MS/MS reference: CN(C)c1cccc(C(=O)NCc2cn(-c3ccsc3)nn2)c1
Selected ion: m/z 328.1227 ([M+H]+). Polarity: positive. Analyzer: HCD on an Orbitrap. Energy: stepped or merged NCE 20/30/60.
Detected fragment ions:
strong (>30%): 120.080 [C8H10N+] 148.075 [C9H10NO+]
medium (5-30%): 42.034 [C2H4N+] 79.054 [C6H7+] 136.021 138.091 201.102 328.122 [C16H18N5OS+]
weak (<5%): 91.054 [C7H7+] 105.057 [C7H7N+] 109.010 165.102 [C9H13N2O+]
